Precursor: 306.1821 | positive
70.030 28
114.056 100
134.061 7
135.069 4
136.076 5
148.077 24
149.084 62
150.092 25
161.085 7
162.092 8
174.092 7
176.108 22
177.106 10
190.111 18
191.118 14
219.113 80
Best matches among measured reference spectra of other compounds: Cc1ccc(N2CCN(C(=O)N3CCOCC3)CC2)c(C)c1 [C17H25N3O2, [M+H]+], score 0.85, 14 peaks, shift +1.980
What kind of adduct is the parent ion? [M+H]+
Deduce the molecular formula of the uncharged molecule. C16H23N3O3
What's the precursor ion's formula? C16H24N3O3+
So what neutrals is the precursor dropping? C4H9NO (morpholine) to 219.113
RDBE: 7
Structure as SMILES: COc1cccc(N2CCN(C(=O)N3CCOCC3)CC2)c1
Which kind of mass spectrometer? Bruker timsTOF Pro 2
Which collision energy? 40 eV
CCS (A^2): 172.8
